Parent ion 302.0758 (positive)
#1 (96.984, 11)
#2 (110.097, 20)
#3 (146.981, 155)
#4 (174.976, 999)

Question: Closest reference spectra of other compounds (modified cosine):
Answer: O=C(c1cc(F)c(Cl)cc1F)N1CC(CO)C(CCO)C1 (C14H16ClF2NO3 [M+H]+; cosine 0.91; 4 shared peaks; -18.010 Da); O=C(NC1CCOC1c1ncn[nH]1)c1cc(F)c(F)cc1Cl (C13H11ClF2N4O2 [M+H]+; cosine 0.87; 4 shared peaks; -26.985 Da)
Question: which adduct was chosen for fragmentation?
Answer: [M+H]+
Question: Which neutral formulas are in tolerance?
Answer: C14H14ClF2NO2 (+1.4 ppm), C9H12ClN7O3 (-1.6 ppm), C13H17FNO2PS (-5.5 ppm), C9H17ClFN3O3S (+7.3 ppm), C9H11N5O7 (+8.9 ppm); 49 CHNOPSFCl formulas within 10 ppm
Question: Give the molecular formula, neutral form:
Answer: C14H14ClF2NO2
Question: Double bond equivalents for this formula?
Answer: 7
Question: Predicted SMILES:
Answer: Clc1cc(F)c(C(=O)N2CCCC3CC32CO)cc1F
Question: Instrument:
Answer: Bruker timsTOF Pro 2
Question: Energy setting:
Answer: 40 eV
